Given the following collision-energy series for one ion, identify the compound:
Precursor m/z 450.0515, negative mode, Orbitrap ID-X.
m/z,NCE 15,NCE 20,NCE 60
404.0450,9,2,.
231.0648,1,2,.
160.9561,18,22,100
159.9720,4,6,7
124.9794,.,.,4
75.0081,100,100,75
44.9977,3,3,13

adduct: [M+HCOO]-
fragments: 160.9561 C6H3Cl2O-
formula: C20H17Cl2NO4
smiles: O=C(COc1ccc(Cl)cc1Cl)NCC(O)c1ccc(-c2ccco2)cc1
